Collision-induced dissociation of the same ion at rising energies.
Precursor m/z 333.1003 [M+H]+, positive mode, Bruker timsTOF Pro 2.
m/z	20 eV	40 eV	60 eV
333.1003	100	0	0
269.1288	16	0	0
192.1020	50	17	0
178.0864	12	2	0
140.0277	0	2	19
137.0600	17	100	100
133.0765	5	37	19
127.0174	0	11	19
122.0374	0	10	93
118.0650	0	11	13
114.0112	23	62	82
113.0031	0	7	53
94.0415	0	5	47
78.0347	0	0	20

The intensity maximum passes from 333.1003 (C17H18ClN2O3+) at low energy to 137.0600 (C8H9O2+) at high energy.
{"fragments": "269.1288 C16H17N2O2+, 192.1020 C11H14NO2+, 178.0864 C10H12NO2+, 137.0600 C8H9O2+, 133.0765 C8H9N2+, 118.0650 C8H8N+, 114.0112 C5H5ClN+, 78.0347 C5H4N+", "formula": "C17H17ClN2O3", "smiles": "COc1cc(CN(C(=O)c2ccncc2Cl)C2CC2)ccc1O"}
